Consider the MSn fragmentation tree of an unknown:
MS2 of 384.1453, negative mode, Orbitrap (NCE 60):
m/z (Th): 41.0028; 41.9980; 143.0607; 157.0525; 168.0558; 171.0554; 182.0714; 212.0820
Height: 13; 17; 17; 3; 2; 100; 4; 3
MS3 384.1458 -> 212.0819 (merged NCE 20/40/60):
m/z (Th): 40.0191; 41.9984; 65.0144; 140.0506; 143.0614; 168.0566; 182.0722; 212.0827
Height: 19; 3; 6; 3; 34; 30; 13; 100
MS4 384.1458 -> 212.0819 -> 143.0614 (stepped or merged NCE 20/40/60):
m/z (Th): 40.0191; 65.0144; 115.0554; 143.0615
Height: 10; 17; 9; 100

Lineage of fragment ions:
C22H18N5O2- -(C10H8N2O)-> C12H10N3O- -(C3H3NO)-> C9H7N2-
1. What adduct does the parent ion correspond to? [M-H]-
2. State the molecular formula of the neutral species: C22H19N5O2
3. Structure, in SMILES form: O=C(NCCn1nc(-c2ccccc2)ccc1=O)c1cc(-c2ccccc2)n[nH]1
